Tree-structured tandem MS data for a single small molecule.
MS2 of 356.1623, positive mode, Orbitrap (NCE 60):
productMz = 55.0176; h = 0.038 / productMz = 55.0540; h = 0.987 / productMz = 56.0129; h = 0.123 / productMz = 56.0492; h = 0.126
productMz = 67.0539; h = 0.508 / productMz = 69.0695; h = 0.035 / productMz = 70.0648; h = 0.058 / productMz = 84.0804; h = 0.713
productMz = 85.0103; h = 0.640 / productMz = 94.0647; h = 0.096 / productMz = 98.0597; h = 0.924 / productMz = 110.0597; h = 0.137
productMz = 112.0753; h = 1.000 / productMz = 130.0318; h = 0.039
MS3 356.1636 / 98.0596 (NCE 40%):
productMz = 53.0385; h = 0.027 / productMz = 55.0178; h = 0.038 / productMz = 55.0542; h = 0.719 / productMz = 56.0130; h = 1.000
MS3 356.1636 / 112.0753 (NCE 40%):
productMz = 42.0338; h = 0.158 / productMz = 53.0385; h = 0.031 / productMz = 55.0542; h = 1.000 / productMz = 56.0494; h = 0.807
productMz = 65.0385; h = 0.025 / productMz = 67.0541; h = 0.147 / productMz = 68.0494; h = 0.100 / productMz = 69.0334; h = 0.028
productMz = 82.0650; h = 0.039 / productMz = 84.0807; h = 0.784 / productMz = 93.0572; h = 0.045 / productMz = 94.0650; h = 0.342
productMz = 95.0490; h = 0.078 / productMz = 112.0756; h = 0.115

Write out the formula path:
C16H26N3O4S+, minus C11H18N2O3S gives C5H8NO+
C16H26N3O4S+, minus C10H16N2O3S gives C6H10NO+
1. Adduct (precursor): [M+H]+
2. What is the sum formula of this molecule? C16H25N3O4S
3. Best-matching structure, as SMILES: O=C(NC1CSC(C(=O)O)C1)C1CCN(C(=O)N2CCCC2)CC1
4. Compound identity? rac-(2R,4R)-4-[1-(pyrrolidine-1-carbonyl)piperidine-4-amido]thiolane-2-carboxylic acid
